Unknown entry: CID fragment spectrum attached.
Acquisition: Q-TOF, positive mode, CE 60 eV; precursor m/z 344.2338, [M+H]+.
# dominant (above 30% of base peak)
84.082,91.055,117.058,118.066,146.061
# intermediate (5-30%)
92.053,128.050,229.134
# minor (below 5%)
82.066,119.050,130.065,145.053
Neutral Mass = 343.2260
Precursor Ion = C20H30N3O2+
Fragments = 229.134 C14H17N2O+; 146.061 C9H8NO+; 128.050 C9H6N+; 119.050 C8H7O+; 118.066 C8H8N+; 117.058 C8H7N+; 91.055 C7H7+; 84.082 C5H10N+
Formula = C20H29N3O2
Rdbe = 8
Groups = amide, tertiary amine, pyridine, morpholine, pyrrolidine
Smiles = CC1CN(CC2CCCN2C(=O)C2CC2c2cccnc2)CC(C)O1
Name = 2,6-dimethyl-4-({1-[2-(pyridin-3-yl)cyclopropanecarbonyl]pyrrolidin-2-yl}methyl)morpholine
